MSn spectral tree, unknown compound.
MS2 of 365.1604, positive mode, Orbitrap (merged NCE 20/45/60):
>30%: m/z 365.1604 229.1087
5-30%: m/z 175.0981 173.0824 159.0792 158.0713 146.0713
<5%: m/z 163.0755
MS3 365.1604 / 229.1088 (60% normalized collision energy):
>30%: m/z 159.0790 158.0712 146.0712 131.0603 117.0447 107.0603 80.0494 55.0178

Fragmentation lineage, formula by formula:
C20H21N4O3+, minus C8H8O2 gives C12H13N4O+
Precursor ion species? [M+H]+
Formula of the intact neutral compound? C20H20N4O3
Structure, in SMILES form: COc1ccc2c(c1)CC(C(=O)NCc1ccnc(-n3ccnc3)c1)CO2
